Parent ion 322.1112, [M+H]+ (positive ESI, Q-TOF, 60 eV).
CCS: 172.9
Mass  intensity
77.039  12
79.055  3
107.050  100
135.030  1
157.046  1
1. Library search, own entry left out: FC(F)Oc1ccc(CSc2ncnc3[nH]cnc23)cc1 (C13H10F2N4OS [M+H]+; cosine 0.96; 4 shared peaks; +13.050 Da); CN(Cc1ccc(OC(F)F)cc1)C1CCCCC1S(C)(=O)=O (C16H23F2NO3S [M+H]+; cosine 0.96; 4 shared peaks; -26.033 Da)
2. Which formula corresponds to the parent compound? C14H13F2N5O2
3. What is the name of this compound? 6-({[4-(difluoromethoxy)phenyl]methyl}(methyl)amino)-1H,4H,7H-pyrazolo[3,4-d]pyrimidin-4-one
4. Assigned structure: CN(Cc1ccc(OC(F)F)cc1)c1nc(=O)c2cn[nH]c2[nH]1
